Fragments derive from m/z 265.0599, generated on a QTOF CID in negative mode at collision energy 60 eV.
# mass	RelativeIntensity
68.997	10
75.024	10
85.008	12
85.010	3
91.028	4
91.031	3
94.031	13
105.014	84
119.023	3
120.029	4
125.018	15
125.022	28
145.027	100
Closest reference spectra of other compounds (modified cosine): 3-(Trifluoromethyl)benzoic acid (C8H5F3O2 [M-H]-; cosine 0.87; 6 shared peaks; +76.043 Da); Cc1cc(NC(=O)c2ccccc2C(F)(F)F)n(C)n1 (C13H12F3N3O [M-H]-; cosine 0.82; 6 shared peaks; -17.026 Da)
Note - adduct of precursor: [M-H]-
Candidate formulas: C13H9F3N2O (+1.8 ppm), C10H11ClN6O (-4.2 ppm), C8H12F2N4O2S (+8.5 ppm); 32 CHNOPSFCl formulas within 10 ppm
What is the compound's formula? C13H9F3N2O
Compound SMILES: O=C(Nc1ccncc1)c1cccc(C(F)(F)F)c1
Known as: N-(pyridin-4-yl)-3-(trifluoromethyl)benzamide
